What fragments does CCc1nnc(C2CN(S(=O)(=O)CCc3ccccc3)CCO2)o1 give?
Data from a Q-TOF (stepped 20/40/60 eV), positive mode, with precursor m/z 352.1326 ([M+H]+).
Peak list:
ProductMz|Height|annotation
77.0399|12|C6H5+
79.0555|11|C6H7+
103.0551|13|C8H7+
105.0708|100|C8H9+
184.1089|3|C8H14N3O2+
203.1191|3|
288.1716|27|
352.1338|83|C16H22N3O4S+
CCS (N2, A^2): 177.2
